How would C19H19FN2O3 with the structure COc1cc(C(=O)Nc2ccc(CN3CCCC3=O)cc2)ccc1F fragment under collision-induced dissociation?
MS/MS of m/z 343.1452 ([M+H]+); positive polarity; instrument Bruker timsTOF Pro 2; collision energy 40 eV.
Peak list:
ABUNDANT: [153.0351]
LESS ABUNDANT: [125.0402 98.0605]
LOW ABUNDANCE: [70.0661]
CCS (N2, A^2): 189.9
